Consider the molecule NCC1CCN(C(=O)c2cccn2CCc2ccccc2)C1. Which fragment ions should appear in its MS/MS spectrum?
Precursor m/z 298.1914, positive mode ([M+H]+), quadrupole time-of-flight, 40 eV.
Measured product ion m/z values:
80.050 9 C5H6N+
103.055 18 C8H7+
105.071 100 C8H9+
131.050 55
168.082 28 C12H10N+
170.097 70 C12H12N+
180.082 39 C13H10N+
198.093 85 C13H12NO+
CCS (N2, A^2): 163.6
